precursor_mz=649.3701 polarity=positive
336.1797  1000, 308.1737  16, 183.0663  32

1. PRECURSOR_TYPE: [2M+Na]+
2. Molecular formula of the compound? C17H23N5O
3. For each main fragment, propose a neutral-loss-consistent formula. 336.1797 C17H23N5NaO+
4. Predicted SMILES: CN(Cc1nnn(CC2CCCCC2)n1)C(=O)c1ccccc1
5. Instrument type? Bruker timsTOF Pro 2
6. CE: 20/40/60 eV combined
7. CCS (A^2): 264.6
